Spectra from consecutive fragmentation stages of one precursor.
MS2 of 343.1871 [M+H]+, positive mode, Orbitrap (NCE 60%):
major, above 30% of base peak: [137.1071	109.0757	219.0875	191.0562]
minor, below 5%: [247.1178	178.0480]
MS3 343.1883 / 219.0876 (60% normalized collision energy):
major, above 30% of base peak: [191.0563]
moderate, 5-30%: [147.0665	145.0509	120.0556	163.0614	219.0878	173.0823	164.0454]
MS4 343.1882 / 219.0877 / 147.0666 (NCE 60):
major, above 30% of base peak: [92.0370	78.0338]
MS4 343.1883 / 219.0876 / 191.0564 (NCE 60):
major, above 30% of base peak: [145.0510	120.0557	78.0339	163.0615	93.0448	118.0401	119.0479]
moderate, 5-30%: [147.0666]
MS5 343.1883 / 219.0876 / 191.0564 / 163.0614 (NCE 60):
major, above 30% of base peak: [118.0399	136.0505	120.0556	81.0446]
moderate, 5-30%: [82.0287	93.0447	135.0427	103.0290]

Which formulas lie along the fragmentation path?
C17H23N6O2+, minus C7H12N2 gives C10H11N4O2+, minus C3H4O2 gives C7H7N4+
C17H23N6O2+, minus C7H12N2 gives C10H11N4O2+, minus C2H4 gives C8H7N4O2+, minus CO gives C7H7N4O+
formula	C17H22N6O2
smiles	N(CCCn1nc(C)cc1C)c1nc2cc(C(=O)O)cnc2n1CC
